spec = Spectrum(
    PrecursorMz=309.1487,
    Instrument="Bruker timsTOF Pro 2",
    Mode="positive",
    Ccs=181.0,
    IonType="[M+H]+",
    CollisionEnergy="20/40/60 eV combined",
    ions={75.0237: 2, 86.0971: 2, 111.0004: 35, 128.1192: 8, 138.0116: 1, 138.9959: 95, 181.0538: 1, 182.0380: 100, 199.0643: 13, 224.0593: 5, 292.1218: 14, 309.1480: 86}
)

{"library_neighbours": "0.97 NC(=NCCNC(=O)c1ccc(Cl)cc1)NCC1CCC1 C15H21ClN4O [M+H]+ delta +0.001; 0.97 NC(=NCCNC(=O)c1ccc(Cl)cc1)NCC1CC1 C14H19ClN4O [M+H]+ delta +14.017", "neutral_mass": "308.1404", "formula": "C15H21ClN4O", "fragments": "182.0380 C9H9ClNO+, 138.9959 C7H4ClO+, 111.0004 C6H4Cl+", "smiles": "NC(=NCCNC(=O)c1ccc(Cl)cc1)NCCC1CC1"}
